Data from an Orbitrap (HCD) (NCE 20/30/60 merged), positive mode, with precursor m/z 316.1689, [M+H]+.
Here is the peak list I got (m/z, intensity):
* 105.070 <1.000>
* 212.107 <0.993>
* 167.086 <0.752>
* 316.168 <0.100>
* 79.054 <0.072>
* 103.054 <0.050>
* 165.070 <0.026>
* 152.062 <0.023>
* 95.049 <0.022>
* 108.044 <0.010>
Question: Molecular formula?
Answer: C22H21NO
Question: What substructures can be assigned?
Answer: amide; benzene ring
Question: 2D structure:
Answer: CC(NC(=O)Cc1ccc(-c2ccccc2)cc1)c1ccccc1
Question: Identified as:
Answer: 2-(biphenyl-4-yl)-N-(1-phenylethyl)acetamide
